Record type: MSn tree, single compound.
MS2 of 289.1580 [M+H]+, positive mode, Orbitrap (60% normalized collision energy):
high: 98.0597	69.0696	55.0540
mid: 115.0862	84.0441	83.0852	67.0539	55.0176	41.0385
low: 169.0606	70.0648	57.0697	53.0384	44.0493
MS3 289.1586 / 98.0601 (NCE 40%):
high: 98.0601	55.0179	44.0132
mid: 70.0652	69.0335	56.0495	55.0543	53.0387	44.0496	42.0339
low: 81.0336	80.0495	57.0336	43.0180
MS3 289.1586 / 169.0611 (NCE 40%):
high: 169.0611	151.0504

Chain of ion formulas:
C13H25N2O3S+, minus C8H17NO2S gives C5H8NO+
1. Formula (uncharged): C13H24N2O3S
2. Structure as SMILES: O=C1CC(CNS(=O)(=O)CCC2CCCCC2)CN1
